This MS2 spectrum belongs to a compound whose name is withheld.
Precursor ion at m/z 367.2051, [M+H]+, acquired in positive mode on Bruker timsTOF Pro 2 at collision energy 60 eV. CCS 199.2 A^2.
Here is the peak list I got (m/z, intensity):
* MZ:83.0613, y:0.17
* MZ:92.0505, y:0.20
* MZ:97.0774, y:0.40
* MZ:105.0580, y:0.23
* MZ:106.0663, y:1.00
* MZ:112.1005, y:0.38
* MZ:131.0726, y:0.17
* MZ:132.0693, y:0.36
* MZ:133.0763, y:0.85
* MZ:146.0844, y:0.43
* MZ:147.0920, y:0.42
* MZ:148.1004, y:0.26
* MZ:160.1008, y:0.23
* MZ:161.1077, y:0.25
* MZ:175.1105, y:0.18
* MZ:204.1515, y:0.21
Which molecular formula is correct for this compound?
C20H23FN6
Substructures:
tertiary amine, aniline nitrogen, benzene ring, pyridine, piperazine, pyrimidine, aryl fluoride
2D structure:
CCN1CCN(c2ccc(CNc3ncnc4c(F)cccc34)cn2)CC1
